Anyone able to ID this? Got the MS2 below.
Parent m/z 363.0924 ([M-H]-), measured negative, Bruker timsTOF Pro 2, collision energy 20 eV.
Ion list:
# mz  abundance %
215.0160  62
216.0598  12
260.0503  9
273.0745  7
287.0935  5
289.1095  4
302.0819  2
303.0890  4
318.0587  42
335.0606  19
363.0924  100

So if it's [M-H]-, the molecule itself is 363.0924 + 1.0073 = 364.0997 Da.
Formula: C19H16N4O2S, +0.8 ppm, RDBE 14 (one of 130 candidates at 10 ppm).
Given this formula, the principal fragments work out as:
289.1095 C17H13N4O-, loss of C2H2OS
287.0935 C17H11N4O-, loss of C2H4OS
Which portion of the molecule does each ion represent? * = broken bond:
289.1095 *Cc1nc2ccccc2c2nc(=O)c(-c3ccccc3)nn12
287.0935 *Cc1nc2ccccc2c2nc(=O)c(-c3ccccc3)nn12
Record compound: 6-{[(2-hydroxyethyl)sulfanyl]methyl}-3-phenyl-2H-[1,2,4]triazino[2,3-c]quinazolin-2-one [C19H16N4O2S] O=c1nc2c3ccccc3nc(CSCCO)n2nc1-c1ccccc1
